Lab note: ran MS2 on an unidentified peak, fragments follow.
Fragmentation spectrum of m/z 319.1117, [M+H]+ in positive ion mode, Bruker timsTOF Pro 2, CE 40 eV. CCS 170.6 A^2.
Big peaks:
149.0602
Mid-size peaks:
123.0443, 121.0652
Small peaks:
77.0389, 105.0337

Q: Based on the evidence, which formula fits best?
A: C16H18N2O3S
Q: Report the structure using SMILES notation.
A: C1CN(Cc2ccc3c(c2)OCCO3)CC(c2nccs2)O1
